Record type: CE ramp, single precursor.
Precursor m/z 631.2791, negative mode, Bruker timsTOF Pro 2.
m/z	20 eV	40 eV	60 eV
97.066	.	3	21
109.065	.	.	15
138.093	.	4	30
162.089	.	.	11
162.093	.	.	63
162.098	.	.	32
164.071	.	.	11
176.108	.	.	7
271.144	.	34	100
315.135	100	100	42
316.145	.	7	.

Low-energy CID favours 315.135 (C17H19N2O4-), whereas high-energy CID favours 271.144 (C16H19N2O2-).
1. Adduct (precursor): [2M-H]-
2. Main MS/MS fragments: 315.135 C17H19N2O4-; 271.144 C16H19N2O2-; 164.071 C9H10NO2-; 162.093 C10H12NO-; 138.093 C8H12NO-; 109.065 C7H9O-
3. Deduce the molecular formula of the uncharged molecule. C17H20N2O4
4. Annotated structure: Cc1noc(C)c1CC(C)C(=O)NCc1cccc(C(=O)O)c1
5. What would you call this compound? 3-({2-[(3,5-dimethyl-1,2-oxazol-4-yl)methyl]propanamido}methyl)benzoic acid
